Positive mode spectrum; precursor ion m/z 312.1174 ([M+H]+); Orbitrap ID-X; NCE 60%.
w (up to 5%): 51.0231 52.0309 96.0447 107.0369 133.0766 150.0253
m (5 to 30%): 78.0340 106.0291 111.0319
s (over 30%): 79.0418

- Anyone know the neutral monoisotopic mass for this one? 311.1092
- Chemical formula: C17H17N3OS
- Annotated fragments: 106.0291 C6H4NO+; 79.0418 C5H5N+; 78.0340 C5H4N+
- Output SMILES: CCC1CCc2c(sc(NC(=O)c3ccncc3)c2C#N)C1
